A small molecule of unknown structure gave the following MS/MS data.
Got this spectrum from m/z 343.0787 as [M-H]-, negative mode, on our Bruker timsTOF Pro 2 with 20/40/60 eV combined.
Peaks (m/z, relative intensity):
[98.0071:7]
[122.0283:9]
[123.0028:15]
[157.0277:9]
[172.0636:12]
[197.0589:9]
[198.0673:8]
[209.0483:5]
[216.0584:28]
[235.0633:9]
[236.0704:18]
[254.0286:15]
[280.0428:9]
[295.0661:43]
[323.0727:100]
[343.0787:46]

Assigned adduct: [M-H]-. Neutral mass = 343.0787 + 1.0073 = 344.0860 Da.
Elemental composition C15H13FN6OS (+1.2 ppm, RDBE 12), picked from 98 formulas within 10 ppm.
What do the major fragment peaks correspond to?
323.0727 C15H11N6OS-, loss of hydrogen fluoride (FH)
209.0483 C11H5N4O-, loss of C4H7FN2S
123.0028 C5H3N2S-, loss of C10H9FN4O
98.0071 C4H4NS-, loss of C11H8FN5O
The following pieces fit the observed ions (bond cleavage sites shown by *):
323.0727 *c1ccc(-n2nnnc2C2CC2)cc1NC(=O)c1cnc(C)s1
98.0071 *c1cnc(C)s1
Everything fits C1(c2nnnn2-c2ccc(F)c(NC(=O)c3cnc(C)s3)c2)CC1, a C15H13FN6OS molecule.
